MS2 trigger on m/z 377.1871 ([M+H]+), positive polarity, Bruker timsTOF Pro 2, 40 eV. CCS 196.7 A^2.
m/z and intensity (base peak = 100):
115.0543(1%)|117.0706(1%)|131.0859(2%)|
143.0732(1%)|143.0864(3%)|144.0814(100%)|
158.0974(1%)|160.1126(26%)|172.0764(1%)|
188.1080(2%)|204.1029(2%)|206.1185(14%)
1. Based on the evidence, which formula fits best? C23H24N2O3
2. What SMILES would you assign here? Cc1cccc2c(CC(=O)N3CCC(C(=O)O)(c4ccccc4)CC3)c[nH]c12
3. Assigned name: 1-[2-(7-methyl-1H-indol-3-yl)acetyl]-4-phenylpiperidine-4-carboxylic acid
